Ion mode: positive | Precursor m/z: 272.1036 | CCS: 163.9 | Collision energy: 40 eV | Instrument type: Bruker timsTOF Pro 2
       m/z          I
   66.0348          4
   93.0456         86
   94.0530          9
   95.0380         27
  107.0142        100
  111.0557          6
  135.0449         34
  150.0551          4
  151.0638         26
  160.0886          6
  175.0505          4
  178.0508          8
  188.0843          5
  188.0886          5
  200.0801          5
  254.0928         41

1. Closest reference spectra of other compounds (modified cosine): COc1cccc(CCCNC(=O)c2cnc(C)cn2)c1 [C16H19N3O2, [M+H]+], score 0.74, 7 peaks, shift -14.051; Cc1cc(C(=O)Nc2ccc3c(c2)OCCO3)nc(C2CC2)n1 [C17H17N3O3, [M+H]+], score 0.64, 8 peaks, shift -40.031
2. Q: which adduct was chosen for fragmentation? [M+H]+
3. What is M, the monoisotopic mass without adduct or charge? 271.0957
4. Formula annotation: C14H13N3O3
5. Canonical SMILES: Cc1nccc(C(=O)Nc2ccc3c(c2)OCCO3)n1
